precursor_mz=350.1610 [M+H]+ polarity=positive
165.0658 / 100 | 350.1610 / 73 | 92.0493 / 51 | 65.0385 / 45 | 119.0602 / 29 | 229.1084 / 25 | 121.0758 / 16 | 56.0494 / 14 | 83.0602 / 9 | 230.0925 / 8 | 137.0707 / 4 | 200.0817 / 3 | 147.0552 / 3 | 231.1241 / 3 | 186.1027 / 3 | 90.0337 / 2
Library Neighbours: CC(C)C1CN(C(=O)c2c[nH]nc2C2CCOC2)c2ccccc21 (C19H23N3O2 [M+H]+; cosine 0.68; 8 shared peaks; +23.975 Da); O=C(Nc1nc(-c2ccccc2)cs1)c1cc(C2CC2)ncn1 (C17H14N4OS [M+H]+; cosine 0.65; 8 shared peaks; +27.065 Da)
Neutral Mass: 349.1539
Formula: C19H19N5O2
Fragments: 230.0925 C12H12N3O2+; 200.0817 C11H10N3O+; 147.0552 C8H7N2O+; 121.0758 C7H9N2+; 119.0602 C7H7N2+; 83.0602 C4H7N2+
Rdbe: 13
Groups: amide; benzene ring; pyrazole
Smiles: Cc1c(NC(=O)c2cc3c(nn2)CCC3)c(=O)n(-c2ccccc2)n1C
Instrument: Orbitrap ID-X, MSn scans merged into one pseudo-MS2
Collision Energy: NCE 20/40/45/60 merged
